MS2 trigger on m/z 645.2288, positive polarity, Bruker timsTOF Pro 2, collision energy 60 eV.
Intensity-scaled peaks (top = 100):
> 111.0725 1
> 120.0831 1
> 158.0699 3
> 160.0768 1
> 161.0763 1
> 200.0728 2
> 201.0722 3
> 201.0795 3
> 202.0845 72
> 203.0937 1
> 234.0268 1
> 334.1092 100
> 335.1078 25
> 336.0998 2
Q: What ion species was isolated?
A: [2M+Na]+
Q: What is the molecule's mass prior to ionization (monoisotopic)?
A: 311.1191
Q: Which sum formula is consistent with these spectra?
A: C15H21NO4S
Q: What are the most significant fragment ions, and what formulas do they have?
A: 334.1092 C15H21NNaO4S+; 202.0845 C10H13NNaO2+
Q: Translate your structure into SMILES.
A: O=C(CS(=O)(=O)C1CCCC1)Nc1ccc(CCO)cc1
